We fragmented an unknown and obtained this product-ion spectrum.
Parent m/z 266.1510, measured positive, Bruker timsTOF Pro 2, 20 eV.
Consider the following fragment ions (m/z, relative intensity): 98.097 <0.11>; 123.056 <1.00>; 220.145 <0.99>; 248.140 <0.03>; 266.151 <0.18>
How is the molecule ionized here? [M+H]+. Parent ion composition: C13H20N3O3+. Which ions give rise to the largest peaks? 220.145 C12H18N3O+; 123.056 C6H7N2O+; 98.097 C6H12N+. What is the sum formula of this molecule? C13H19N3O3. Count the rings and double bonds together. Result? 6. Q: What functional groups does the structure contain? carboxylic acid; amide; piperidine; pyrazole. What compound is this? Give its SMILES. Cc1cc(C(=O)N2CCCC(C)C2C(=O)O)nn1C. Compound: 1-(1,5-dimethyl-1H-pyrazole-3-carbonyl)-3-methylpiperidine-2-carboxylic acid.
